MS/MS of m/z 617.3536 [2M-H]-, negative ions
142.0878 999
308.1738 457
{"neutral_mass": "309.1801", "formula": "C14H23N5O3", "precursor_ion": "C28H45N10O6-", "smiles": "CCc1nncn1CCNC(=O)N1CCC(C)(C(=O)O)CC1", "instrument": "Bruker timsTOF Pro 2", "collision_energy": "40 eV", "ccs": "236.0"}
